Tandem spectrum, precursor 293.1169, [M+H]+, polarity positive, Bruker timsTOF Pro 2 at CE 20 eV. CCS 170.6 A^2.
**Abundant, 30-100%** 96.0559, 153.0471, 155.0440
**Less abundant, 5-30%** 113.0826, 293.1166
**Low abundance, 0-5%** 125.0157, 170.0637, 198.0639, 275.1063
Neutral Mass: 292.1091
Fragments: 153.0471 C9H10Cl+; 113.0826 C4H9N4+; 96.0559 C4H6N3+
Diagnostic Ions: 125.0157 = chlorobenzyl
Formula: C14H17ClN4O
Name: 2-(4-chlorophenyl)-2-methyl-N-[1-(1H-1,2,4-triazol-3-yl)ethyl]propanamide
Smiles: CC(NC(=O)C(C)(C)c1ccc(Cl)cc1)c1nc[nH]n1
